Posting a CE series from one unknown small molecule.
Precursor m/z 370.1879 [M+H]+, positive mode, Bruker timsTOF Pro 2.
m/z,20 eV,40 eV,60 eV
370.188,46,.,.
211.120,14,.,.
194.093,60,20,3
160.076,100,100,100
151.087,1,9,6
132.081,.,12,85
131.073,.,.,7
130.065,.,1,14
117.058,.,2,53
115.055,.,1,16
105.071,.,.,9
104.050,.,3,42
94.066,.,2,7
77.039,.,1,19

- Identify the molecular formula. C19H23N5O3
- Translate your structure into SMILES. Cc1noc(C2CCN(C(=O)NC3CC(=O)N(c4ccccc4)C3)CC2)n1
